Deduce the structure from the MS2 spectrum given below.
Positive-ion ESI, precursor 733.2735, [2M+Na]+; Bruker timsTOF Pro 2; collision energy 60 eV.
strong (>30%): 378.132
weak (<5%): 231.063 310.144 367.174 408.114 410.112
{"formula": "C20H21NO5", "groups": "carboxylic acid, amide, methoxy, benzene ring", "smiles": "COc1ccc2c(c1)OCC(C(=O)NCC(C(=O)O)c1ccccc1)C2"}
